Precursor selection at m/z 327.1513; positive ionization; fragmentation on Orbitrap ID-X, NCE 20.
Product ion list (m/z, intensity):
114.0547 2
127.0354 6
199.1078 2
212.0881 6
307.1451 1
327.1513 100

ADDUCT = [M+H]+
FORMULA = C16H20F2N2O3
PRECURSOR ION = C16H21F2N2O3+
FRAGMENTS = 212.0881 C11H12F2NO+, 127.0354 C7H5F2+
SMILES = O=C(C1CN(Cc2ccc(F)c(F)c2)CCO1)N1CCOCC1
